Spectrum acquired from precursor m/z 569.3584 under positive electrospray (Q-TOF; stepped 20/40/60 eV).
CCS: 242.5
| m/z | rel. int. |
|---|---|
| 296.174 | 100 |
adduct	[2M+Na]+
neutral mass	273.1841
formula	C16H23N3O
fragments	296.174 C16H23N3NaO+
